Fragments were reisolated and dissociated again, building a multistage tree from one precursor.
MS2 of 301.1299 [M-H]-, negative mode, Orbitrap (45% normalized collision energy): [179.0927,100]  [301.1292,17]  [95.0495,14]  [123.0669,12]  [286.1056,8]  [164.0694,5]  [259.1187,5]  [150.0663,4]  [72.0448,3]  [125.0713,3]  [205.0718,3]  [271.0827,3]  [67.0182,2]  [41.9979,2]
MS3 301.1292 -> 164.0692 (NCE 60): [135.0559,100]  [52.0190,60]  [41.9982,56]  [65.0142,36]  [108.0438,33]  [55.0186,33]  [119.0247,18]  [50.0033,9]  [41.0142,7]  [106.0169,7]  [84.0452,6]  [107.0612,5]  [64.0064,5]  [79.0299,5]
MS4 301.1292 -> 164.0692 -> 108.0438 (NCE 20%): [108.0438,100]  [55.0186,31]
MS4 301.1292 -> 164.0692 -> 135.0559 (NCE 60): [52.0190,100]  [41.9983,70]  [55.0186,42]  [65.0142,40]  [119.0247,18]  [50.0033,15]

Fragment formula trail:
C15H17N4O3- -(C8H9O2)-> C7H8N4O- -(C3H4O)-> C4H4N4-
C15H17N4O3- -(C8H9O2)-> C7H8N4O- -(HN2)-> C7H7N2O-
FORMULA: C15H18N4O3
SMILES: Cc1cc(C(=O)Nc2nn(C)c3c2CC(C)C(=O)N3)c(C)o1
